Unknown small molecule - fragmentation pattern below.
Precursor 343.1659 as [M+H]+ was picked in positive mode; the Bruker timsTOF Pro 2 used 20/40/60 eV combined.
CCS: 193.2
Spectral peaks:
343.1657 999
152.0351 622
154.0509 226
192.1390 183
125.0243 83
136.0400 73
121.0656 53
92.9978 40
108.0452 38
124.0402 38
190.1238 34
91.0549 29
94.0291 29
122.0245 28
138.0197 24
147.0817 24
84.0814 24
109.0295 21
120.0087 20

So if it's [M+H]+, the molecule itself is 343.1659 - 1.0073 = 342.1586 Da.
Formula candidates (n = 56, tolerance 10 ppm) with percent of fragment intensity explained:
C16H23FN2O5 -1.4 ppm, 100%
C19H22N2O4 +1.9 ppm, 100%
C14H23ClN6O2 +4.4 ppm, 100%
C13H23N6O3P +5.0 ppm, 100%
Parsimony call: C19H22N2O4 (+1.9 ppm, RDBE 10) beats C16H23FN2O5, which covers the fragments equally but needs more heteroatom kinds.
What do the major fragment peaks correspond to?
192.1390 C12H18NO+, loss of C7H5NO3
154.0509 C7H8NO3+, loss of C12H15NO
152.0351 C7H6NO3+, loss of C12H17NO
136.0400 C7H6NO2+, loss of C12H17NO2
121.0656 C8H9O+, loss of C11H14N2O3
108.0452 C6H6NO+, loss of C13H17NO3
92.9978 C5HO2+, loss of C14H22N2O2
Substructure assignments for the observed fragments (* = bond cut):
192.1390 *N1CCC(c2cccc(OC)c2)CC1
154.0509 *C(=O)c1c[nH]c(=O)cc1OC
152.0351 *C(=O)c1c[nH]c(=O)cc1OC
121.0656 *C(*)c1cccc(OC)c1
All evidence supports C19H22N2O4 with the connectivity COc1cccc(C2CCN(C(=O)c3c[nH]c(=O)cc3OC)CC2)c1.
